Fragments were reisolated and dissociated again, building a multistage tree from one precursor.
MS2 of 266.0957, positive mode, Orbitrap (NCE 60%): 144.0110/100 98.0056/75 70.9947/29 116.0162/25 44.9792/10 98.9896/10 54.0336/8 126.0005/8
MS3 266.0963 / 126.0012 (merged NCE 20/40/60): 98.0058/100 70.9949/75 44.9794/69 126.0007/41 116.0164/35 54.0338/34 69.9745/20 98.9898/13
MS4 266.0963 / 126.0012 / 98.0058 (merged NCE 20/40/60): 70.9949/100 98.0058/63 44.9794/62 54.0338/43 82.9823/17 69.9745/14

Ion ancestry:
C12H16N3O2S+, minus C7H12N2O gives C5H4NOS+, minus CO gives C4H4NS+
Question: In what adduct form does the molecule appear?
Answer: [M+H]+
Question: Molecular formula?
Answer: C12H15N3O2S
Question: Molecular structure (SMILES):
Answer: Cc1cc(C(=O)N2CCC3(CNC(=O)C3)C2)ns1
